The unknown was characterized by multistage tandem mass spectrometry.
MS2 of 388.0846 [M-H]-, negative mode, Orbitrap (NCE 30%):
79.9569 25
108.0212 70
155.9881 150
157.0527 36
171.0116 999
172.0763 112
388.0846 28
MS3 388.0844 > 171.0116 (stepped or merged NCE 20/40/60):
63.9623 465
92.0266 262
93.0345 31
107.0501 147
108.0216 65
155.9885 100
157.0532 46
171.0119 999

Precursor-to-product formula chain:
C19H18NO6S- -(C12H11NO3)-> C7H7O3S-
formula: C19H19NO6S
smiles: COc1ccc(S(=O)(=O)n2cc(CCC(=O)O)c3cc(OC)ccc32)cc1
name: Indeglitazar
